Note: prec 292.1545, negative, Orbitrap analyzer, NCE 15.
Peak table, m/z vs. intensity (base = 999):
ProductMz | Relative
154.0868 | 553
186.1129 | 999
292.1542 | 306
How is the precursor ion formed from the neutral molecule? [M-H]-
Computed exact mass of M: 293.1627
Which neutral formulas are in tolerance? C17H24FNS (+1.5 ppm), C14H25F2NOS (-2.4 ppm), C16H23NO4 (-3.2 ppm); 6 CHNOPSFCl formulas within 5 ppm
From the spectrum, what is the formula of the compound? C16H23NO4
Connectivity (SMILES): CCCCCC(=O)NC(Cc1ccc(O)cc1)C(=O)OC
Annotated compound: Defensamide
